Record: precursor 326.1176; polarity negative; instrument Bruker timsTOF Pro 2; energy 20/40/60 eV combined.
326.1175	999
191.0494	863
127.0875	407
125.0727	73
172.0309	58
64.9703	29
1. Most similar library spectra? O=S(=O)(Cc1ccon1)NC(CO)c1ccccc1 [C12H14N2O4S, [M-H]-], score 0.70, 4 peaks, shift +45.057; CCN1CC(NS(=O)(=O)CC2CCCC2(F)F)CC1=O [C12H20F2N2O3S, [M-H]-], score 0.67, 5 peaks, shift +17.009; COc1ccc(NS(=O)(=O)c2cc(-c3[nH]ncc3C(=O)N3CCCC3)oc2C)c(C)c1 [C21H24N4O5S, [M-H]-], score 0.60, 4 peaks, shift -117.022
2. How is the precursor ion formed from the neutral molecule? [M-H]-
3. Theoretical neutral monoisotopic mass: 327.1253
4. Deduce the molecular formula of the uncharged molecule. C14H21N3O4S
5. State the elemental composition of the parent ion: C14H20N3O4S-
6. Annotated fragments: 191.0494 C6H11N2O3S-; 172.0309 C6H8N2O2S-; 127.0875 C6H11N2O-; 125.0727 C6H9N2O-
7. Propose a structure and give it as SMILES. CN1CC(NS(=O)(=O)N2CCCC2c2ccco2)CCC1=O
8. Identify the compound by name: 2-(furan-2-yl)-N-(1-methyl-6-oxopiperidin-3-yl)pyrrolidine-1-sulfonamide
